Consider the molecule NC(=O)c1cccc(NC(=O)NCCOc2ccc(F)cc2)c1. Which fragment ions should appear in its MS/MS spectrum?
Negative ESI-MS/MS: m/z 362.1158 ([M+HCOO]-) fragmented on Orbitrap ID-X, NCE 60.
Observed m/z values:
41.9983 7 CNO-
44.9979 10
91.0189 3 C6H3O-
111.0252 100 C6H4FO-
135.0565 15 C7H7N2O-
160.0519 7 C8H6N3O-
